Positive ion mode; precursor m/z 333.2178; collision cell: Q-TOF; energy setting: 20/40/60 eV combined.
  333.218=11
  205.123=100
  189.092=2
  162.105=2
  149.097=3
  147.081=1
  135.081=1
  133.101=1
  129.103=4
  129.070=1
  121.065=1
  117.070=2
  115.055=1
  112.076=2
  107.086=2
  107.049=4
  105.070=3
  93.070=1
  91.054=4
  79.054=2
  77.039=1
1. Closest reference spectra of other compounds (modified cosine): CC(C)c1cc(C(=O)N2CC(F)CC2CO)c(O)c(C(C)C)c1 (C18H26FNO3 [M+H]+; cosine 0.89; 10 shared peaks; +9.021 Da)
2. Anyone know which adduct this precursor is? [M+H]+
3. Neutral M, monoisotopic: 332.2100
4. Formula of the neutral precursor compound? C19H28N2O3
5. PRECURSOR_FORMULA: C19H29N2O3+
6. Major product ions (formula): 205.123 C13H17O2+, 129.103 C6H13N2O+, 91.054 C7H7+
7. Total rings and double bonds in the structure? 7
8. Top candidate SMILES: CC(C)c1cc(C(=O)NC2CCC(=O)N(C)C2)c(O)c(C(C)C)c1
9. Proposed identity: 2-hydroxy-N-(1-methyl-6-oxopiperidin-3-yl)-3,5-bis(propan-2-yl)benzamide
